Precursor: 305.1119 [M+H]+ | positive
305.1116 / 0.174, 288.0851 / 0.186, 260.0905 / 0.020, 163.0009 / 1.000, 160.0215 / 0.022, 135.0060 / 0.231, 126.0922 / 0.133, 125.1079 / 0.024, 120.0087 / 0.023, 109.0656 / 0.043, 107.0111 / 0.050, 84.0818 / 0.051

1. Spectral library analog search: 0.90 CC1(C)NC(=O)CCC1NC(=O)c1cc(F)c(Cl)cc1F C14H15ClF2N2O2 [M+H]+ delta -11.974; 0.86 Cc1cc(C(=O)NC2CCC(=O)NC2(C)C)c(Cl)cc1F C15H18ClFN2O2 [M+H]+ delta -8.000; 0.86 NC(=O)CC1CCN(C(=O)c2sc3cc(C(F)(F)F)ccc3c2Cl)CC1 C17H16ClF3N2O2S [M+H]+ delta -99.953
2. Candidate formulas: C8H19ClF2N6S (-0.7 ppm), C13H15F3N2O3 (+3.8 ppm), C11H12N8O3 (+4.6 ppm); 50 CHNOPSFCl formulas within 10 ppm
3. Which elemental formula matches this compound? C13H15F3N2O3
4. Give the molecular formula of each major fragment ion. 288.0851 C13H13F3NO3+; 163.0009 C6H2F3O2+; 135.0060 C5H2F3O+; 126.0922 C7H12NO+; 84.0818 C5H10N+
5. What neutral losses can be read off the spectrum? H3N (ammonia) to 288.0851
6. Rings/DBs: 6
7. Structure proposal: CC1(C)NC(=O)CCC1NC(=O)c1ccoc1C(F)(F)F
8. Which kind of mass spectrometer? Bruker timsTOF Pro 2
9. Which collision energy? 20/40/60 eV combined
10. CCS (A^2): 163.1
